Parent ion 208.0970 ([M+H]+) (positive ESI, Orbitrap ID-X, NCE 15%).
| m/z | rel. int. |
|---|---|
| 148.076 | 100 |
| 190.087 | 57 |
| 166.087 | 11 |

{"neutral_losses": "H2O (water) to 190.087, C2H2O (ketene) to 166.087", "formula": "C11H13NO3", "smiles": "CC(=O)Nc1c(C)cc(C)cc1C(=O)O", "name": "2-acetamido-3,5-dimethylbenzoic acid"}
